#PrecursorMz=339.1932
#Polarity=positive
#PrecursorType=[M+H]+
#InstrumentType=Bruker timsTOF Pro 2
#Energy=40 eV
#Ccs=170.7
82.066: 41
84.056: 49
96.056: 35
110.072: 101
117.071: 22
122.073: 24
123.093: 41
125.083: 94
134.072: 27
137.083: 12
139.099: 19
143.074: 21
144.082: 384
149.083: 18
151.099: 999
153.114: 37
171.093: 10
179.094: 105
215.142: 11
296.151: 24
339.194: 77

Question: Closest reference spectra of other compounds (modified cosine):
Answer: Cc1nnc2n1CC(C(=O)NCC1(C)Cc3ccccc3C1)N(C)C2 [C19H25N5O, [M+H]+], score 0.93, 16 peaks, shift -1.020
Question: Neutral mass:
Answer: 338.1855
Question: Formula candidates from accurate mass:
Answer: C18H22N6O (+1.2 ppm), C16H27N4O2P (-3.7 ppm), C23H24F2 (+3.9 ppm), C14H28ClFN4O2 (-7.6 ppm); 36 CHNOPSFCl formulas within 10 ppm
Question: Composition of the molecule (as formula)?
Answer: C18H22N6O
Question: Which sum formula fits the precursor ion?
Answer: C18H23N6O+
Question: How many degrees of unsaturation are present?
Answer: 11
Question: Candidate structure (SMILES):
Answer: Cc1nnc2n1CC(C(=O)NCCc1ccc3[nH]ccc3c1)N(C)C2
